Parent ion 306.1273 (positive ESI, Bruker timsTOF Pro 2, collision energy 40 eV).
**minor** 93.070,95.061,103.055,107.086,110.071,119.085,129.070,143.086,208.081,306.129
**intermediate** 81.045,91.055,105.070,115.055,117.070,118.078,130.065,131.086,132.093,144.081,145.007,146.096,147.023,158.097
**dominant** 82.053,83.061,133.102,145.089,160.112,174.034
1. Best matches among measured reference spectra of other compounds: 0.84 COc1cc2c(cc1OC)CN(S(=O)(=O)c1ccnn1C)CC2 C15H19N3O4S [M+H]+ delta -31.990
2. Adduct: [M+H]+
3. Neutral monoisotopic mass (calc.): 305.1198
4. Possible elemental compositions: C15H19N3O2S (+0.7 ppm), C10H20ClN7S (+3.5 ppm), C12H17F6NO (-4.6 ppm), C13H24NO3PS (-4.7 ppm), C8H19F3N5O2P (-9.3 ppm); 39 CHNOPSFCl formulas within 10 ppm
5. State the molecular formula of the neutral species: C15H19N3O2S
6. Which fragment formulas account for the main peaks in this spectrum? 160.112 C11H14N+; 145.089 C10H11N+; 133.102 C10H13+; 83.061 C4H7N2+; 82.053 C4H6N2+
7. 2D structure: Cc1cc(C)c2c(c1)CN(S(=O)(=O)c1ccnn1C)CC2
